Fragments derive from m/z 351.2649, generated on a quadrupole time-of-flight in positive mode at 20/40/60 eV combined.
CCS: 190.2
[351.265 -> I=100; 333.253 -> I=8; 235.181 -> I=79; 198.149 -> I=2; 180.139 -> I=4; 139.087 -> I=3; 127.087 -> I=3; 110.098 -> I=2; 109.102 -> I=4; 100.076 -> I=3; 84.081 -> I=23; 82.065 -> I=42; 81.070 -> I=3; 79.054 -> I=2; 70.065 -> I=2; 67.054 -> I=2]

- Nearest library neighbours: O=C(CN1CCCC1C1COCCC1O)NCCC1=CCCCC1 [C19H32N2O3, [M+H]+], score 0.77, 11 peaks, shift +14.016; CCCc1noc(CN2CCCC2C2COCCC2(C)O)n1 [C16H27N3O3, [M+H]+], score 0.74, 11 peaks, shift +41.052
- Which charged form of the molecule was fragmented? [M+H]+
- Candidate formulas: C20H34N2O3 (+1.9 ppm), C18H36F2N2S (+2.6 ppm), C18H39O4P (-2.8 ppm), C18H33F3N2O (+8.9 ppm); 17 CHNOPSFCl formulas within 10 ppm
- Elemental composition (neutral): C20H34N2O3
- For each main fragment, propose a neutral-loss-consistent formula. 333.253 C20H33N2O2+; 235.181 C14H23N2O+; 180.139 C11H18NO+; 84.081 C5H10N+; 82.065 C5H8N+
- Which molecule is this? N-[2-(cyclohex-1-en-1-yl)ethyl]-2-[2-(4-hydroxy-4-methyloxan-3-yl)pyrrolidin-1-yl]acetamide
- Elucidated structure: CC1(O)CCOCC1C1CCCN1CC(=O)NCCC1=CCCCC1
